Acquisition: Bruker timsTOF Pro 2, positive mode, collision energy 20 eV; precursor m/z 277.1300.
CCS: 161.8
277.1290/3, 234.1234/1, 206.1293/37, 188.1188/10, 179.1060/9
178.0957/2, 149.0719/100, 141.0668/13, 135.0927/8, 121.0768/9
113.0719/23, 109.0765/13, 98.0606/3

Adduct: [M+H-NH3]+
Candidate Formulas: C13H19N5O3 (+1.6 ppm), C8H20ClN9O (+4.6 ppm), C12H24ClN3O3 (-4.6 ppm), C11H16FN9 (-6.8 ppm), C13H19F4N3 (-7.6 ppm); 14 CHNOPSFCl formulas within 10 ppm
Formula: C13H19N5O3
Fragments: 206.1293 C11H16N3O+; 149.0719 C8H9N2O+; 141.0668 C6H9N2O2+; 113.0719 C5H9N2O+; 109.0765 C6H9N2+
Rdbe: 7
Groups: amide, imide, tertiary amine, urea, pyridine
Smiles: Cc1cccc(NC(=O)CN(C)C(C)C(=O)NC(N)=O)n1
